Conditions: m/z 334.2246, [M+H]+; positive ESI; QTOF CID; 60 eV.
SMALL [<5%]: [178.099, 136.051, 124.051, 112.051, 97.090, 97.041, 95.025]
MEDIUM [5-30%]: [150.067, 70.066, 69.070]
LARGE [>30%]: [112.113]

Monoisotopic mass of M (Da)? 333.2165. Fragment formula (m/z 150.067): C7H8N3O+. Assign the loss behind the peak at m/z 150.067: C10H20N2O. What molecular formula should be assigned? C17H27N5O2. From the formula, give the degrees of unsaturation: 7. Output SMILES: CC1CCN(CC(=O)NC2CCCN(c3ncc[nH]c3=O)C2)CC1.
